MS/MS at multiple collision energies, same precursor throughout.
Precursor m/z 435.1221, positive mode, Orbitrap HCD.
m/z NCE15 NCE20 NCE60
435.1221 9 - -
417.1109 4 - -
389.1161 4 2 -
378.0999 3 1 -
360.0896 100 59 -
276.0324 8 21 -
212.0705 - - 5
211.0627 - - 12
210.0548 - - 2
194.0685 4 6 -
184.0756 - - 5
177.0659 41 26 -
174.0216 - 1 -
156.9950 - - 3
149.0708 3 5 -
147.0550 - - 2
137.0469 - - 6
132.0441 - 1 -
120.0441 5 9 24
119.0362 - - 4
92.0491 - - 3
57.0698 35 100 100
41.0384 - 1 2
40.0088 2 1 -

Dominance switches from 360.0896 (C18H18NO5S+) to 57.0698 (C4H9+) across the collision energy range.
Adduct	[M+H]+
Formula	C20H22N2O7S
Class	Benzenoids > Benzene and substituted derivatives > Benzoic acids and derivatives
Smiles	CC(C)(C)C(=O)Oc1ccc(S(=O)(=O)Nc2ccccc2C(=O)NCC(=O)O)cc1
Name	Sivelestat
